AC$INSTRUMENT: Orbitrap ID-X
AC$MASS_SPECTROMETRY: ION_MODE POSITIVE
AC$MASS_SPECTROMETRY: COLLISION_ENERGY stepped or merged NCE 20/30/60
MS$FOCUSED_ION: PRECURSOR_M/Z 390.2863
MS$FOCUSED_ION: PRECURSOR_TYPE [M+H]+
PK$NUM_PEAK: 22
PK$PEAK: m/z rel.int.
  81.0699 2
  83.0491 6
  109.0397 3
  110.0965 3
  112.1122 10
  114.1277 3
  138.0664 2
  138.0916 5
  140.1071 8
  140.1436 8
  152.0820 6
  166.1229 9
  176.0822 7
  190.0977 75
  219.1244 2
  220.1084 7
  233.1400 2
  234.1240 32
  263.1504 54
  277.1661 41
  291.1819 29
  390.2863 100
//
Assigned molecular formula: C21H35N5O2
Identity: 2-[1-(2-METHOXYPYRIMIDIN-4-YL)PIPERIDIN-4-YL]-N-[3-(4-METHYLPIPERIDIN-1-YL)PROPYL]ACETAMIDE
Which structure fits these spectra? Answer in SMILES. COc1nccc(N2CCC(CC(=O)NCCCN3CCC(C)CC3)CC2)n1
